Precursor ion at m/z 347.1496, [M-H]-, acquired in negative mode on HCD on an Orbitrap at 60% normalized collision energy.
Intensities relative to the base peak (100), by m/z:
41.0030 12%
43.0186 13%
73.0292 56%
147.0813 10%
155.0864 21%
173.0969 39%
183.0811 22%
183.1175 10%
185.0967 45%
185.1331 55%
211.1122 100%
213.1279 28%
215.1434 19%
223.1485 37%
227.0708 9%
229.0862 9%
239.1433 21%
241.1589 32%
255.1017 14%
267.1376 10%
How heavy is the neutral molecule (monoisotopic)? 348.1573
The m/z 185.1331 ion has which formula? C14H17-
Determine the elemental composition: C19H24O6
Index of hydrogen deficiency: 8
In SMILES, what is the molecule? C=C1CC23CC1CCC2C12OC(=O)C(C)(C(O)CC1O)C2C3C(=O)O
Can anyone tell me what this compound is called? Gibberellin A54
Most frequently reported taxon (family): Nectriaceae
